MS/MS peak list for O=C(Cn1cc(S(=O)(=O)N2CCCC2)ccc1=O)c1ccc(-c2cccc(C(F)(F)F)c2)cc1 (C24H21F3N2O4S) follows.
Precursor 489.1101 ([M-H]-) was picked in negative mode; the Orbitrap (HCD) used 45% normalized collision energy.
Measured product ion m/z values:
strong (>30%): 63.9622 64.9699 134.0278
medium (5-30%): 354.0728 355.0808 489.1080
weak (<5%): 81.0217 214.0538 326.0783 327.0858
